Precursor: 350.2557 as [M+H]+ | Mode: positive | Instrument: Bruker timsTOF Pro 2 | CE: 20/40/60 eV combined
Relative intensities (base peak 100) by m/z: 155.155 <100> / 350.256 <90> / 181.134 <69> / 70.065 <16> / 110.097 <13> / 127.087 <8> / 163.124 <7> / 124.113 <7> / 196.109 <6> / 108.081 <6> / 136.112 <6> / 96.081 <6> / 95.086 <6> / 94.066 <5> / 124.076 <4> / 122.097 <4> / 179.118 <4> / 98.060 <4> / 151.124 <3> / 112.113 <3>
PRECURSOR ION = C18H32N5O2+
FORMULA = C18H31N5O2
RDBE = 6
GROUPS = tertiary amine, urea, piperidine
SMILES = CC(C)c1noc(CCCNC(=O)N2CCCC3CN(C)CCC32)n1
